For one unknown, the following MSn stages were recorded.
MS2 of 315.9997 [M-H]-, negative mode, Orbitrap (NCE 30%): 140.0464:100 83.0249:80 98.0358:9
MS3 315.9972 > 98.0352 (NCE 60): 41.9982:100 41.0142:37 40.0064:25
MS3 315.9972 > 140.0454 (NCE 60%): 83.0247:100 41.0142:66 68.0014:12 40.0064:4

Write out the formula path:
C11H11ClN3O2S2- -(C8H7ClOS2)-> C3H4N3O-
Anyone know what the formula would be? C11H12ClN3O2S2. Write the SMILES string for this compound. CC(=O)NC1=NN(C(C)=O)C(C)(c2ccc(Cl)s2)S1.
